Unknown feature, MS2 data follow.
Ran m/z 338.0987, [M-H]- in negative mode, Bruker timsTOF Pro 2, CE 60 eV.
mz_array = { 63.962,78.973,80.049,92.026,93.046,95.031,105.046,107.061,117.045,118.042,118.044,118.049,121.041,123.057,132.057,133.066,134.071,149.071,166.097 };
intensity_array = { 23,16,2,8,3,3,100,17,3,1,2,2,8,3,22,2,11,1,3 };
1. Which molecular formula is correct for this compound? C15H18FN3O3S
2. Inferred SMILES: COC1CC(c2ncc[nH]2)N(S(=O)(=O)Cc2ccc(F)cc2)C1
